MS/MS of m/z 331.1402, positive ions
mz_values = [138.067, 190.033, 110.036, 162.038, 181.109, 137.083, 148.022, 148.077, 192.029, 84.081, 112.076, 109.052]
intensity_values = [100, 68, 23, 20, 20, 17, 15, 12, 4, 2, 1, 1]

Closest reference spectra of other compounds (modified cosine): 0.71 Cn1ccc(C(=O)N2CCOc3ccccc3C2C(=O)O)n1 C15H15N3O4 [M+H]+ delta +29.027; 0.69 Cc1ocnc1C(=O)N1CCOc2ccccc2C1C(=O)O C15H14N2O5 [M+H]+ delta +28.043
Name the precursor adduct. [M+H]+
Formula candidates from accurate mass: C16H18N4O4 (+0.4 ppm), C13H27FO4S2 (-1.7 ppm), C19H17F3N2 (-4.4 ppm), C13H22N4O4S (-9.9 ppm); 57 CHNOPSFCl formulas within 10 ppm
MolecularFormula: C16H18N4O4
Fragment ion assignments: 181.109 C8H13N4O+, 148.077 C9H10NO+, 138.067 C6H8N3O+, 137.083 C6H9N4+, 110.036 C4H4N3O+
What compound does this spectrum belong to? 4-(2-ethyl-5-methyl-2H-1,2,3-triazole-4-carbonyl)-2,3,4,5-tetrahydro-1,4-benzoxazepine-5-carboxylic acid
Write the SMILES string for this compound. CCn1nc(C)c(C(=O)N2CCOc3ccccc3C2C(=O)O)n1
Instrument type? Bruker timsTOF Pro 2
CE: 40 eV
Collision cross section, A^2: 173.9
